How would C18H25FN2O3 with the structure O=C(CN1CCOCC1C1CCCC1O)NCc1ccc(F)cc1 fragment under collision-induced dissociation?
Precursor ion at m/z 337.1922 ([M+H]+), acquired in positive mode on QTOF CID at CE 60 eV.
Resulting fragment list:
[166.124, 72]
[124.076, 22]
[109.045, 999]
[100.076, 268]
[98.061, 472]
[93.070, 21]
[91.055, 34]
[83.029, 96]
[77.039, 32]
